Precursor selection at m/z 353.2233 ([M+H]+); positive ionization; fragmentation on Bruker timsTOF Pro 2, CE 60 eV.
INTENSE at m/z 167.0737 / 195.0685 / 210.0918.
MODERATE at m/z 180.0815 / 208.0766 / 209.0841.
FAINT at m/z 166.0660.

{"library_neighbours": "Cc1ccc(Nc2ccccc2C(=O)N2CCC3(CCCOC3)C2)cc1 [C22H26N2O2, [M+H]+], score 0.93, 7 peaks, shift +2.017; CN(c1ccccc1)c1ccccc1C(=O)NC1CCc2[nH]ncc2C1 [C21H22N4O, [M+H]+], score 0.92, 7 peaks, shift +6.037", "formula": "C22H28N2O2", "smiles": "CCCC1(CO)CCN(C(=O)c2ccccc2Nc2ccc(C)cc2)C1", "name": "(1-{2-[(4-methylphenyl)amino]benzoyl}-3-propylpyrrolidin-3-yl)methanol"}
